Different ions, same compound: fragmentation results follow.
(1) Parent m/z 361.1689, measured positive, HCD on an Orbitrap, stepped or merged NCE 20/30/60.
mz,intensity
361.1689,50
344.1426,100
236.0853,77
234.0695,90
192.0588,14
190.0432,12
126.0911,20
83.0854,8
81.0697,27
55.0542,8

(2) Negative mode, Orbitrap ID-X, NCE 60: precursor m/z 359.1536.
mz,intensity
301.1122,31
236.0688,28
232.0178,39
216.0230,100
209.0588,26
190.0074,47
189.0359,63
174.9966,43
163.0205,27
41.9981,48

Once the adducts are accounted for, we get 360.1616 from 361.1689 as [M+H]+, 360.1609 from 359.1536 as [M-H]-.
FORMULA	C18H24N4O2S
FRAGMENTS	from the [M-H]- precursor, 232.0178 C10H6N3O2S-, 216.0230 C10H6N3OS-, 190.0074 C8H4N3OS-, 174.9966 C8H3N2OS-, 41.9981 CNO-
SMILES	NC1CCCC(C(=O)Nc2ccc3nc(N4CCOCC4)sc3c2)C1
